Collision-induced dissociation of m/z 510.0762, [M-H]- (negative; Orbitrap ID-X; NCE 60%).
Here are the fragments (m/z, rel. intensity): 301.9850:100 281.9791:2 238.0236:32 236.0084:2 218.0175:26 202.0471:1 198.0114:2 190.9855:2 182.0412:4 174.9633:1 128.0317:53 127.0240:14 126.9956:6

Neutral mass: 511.0832. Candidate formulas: C24H21ClF3NO4S (+0.6 ppm), C20H20ClF2N7OS2 (+1.5 ppm), C20H14FN9O5S (+2.4 ppm), C12H15F6N9O5S (+2.7 ppm), C16H27Cl2NO13 (-4.8 ppm); 261 CHNOPSFCl formulas within 5 ppm. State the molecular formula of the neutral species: C24H21ClF3NO4S. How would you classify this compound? Benzene and substituted derivatives / Sulfanilides. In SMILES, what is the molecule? CC(c1ccc(F)cc1CCCC(=O)O)N(c1cc(F)ccc1F)S(=O)(=O)c1ccc(Cl)cc1.
